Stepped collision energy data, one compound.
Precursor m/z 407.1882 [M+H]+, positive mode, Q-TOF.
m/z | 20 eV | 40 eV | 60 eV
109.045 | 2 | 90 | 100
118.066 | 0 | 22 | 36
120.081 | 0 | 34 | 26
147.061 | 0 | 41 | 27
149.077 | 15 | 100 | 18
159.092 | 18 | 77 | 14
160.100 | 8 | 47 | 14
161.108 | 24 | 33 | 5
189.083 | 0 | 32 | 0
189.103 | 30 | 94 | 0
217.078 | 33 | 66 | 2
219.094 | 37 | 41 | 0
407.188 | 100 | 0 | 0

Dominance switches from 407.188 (C23H24FN4O2+) to 109.045 (C7H6F+) across the collision energy range.
1. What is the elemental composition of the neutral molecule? C23H23FN4O2
2. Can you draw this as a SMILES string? Cc1ccc(F)cc1C1(c2noc(C(=O)N3CCN(c4ccccc4)CC3)n2)CC1
